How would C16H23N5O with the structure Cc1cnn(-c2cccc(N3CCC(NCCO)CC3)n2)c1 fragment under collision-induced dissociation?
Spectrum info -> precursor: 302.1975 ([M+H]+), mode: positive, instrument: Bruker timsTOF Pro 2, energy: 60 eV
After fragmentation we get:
above 30% of base peak: 78.0340 [C5H4N+], 95.0606 [C5H7N2+], 105.0449 [C6H5N2+], 117.0573 [C8H7N+], 131.0605 [C8H7N2+], 143.0607 [C9H7N2+], 158.0727 [C9H8N3+], 187.0981 [C10H11N4+]. 5-30%: 77.0386, 93.0446 [C5H5N2+], 103.0548, 104.0497 [C7H6N+], 116.0495 [C8H6N+], 130.0655 [C9H8N+], 133.0757 [C8H9N2+], 143.0474, 144.0662, 157.0628, 160.0860 [C9H10N3+].
CCS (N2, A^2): 169.9
